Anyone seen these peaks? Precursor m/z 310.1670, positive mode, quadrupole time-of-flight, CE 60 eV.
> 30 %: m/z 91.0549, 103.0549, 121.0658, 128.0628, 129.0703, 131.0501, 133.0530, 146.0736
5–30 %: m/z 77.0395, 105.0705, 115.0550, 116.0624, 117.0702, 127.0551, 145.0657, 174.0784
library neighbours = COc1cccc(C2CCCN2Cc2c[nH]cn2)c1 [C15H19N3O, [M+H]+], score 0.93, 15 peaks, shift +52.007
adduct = [M+H]+
formula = C17H19N5O
diagnostic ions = 91.0549 = benzyl/tropylium, 77.0395 = phenyl
smiles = COc1ccc(C2CCCN2c2ncnc3c2cnn3C)cc1
